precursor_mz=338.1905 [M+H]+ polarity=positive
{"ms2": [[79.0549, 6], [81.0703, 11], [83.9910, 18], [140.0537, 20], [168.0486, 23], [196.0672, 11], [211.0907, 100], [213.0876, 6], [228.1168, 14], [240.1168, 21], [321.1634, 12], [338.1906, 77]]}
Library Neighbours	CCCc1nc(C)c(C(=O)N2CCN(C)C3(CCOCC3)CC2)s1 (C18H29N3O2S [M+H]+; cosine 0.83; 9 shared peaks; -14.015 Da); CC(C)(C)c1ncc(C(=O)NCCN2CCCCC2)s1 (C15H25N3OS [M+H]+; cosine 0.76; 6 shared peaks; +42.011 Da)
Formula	C17H27N3O2S
Fragments	240.1168 C11H18N3OS+; 211.0907 C10H15N2OS+; 168.0486 C8H10NOS+
Groups	amide, secondary amine, thiazole
Smiles	CC(C)(C)c1ncc(C(=O)N2CCNCCC23CCOCC3)s1
Instrument	Bruker timsTOF Pro 2
Collision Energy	20/40/60 eV combined
Ccs	184.6
